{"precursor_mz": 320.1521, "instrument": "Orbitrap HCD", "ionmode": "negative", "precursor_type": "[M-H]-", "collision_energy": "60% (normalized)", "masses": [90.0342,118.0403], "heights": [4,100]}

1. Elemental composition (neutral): C18H19N5O
2. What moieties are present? amide, benzene ring
3. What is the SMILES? CCC(=NNC(=O)CCn1nnc2ccccc21)c1ccccc1
